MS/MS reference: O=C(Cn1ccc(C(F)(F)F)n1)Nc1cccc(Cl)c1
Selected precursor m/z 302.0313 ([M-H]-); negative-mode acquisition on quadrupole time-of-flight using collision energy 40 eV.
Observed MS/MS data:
[68.9953,0.06] "CF3-" | [82.0101,0.07] | [89.0143,0.10] "C5HN2-" | [99.0053,0.03] | [109.0204,0.11] "C5H2FN2-" | [126.0113,0.06] "C6H5ClN-" | [129.0267,1.00] "C5H3F2N2-" | [135.0178,0.62] "C4H2F3N2-" | [147.0170,0.04] "C5H2F3N2-" | [175.0121,0.11] "C6H2F3N2O-"
CCS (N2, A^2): 163.1
